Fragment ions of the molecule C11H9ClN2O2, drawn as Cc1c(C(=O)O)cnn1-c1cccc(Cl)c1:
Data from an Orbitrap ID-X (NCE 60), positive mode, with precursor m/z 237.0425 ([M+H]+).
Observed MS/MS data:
peak_mz	height	annotation
75.023	12	C6H3+
110.999	11	C6H4Cl+
117.057	62
125.015	25	C7H6Cl+
129.010	75
130.065	100
131.073	62
138.010	12
139.006	60
151.018	14
152.026	70
155.060	22	C10H7N2+
156.068	13	C10H8N2+
157.076	15	C10H9N2+
158.084	14	C10H10N2+
164.026	11
